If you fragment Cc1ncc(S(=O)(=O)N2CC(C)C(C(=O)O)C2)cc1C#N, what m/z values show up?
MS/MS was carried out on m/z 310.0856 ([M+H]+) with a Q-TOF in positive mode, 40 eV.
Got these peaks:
above 30% of base peak | 82.0659 [C5H8N+] 118.0531 [C7H6N2+] 119.0610 [C7H7N2+] 128.0710 [C6H10NO2+]
5-30% | 100.0765 [C5H10NO+] 107.0609 117.0455 [C7H5N2+] 135.0558
